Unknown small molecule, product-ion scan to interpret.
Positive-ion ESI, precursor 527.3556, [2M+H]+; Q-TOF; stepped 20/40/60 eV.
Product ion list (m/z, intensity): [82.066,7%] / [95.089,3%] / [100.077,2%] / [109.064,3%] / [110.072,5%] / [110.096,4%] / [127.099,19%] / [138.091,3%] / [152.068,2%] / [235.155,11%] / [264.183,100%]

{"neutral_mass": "263.1746", "precursor_ion": "C26H43N10O2+", "fragments": "264.183 C13H22N5O+; 235.155 C12H19N4O+; 127.099 C5H11N4+", "formula": "C13H21N5O", "rdbe": "6", "groups": "amide, secondary amine", "smiles": "CCn1cc(CNC(=O)C2NCC23CCCC3)nn1"}
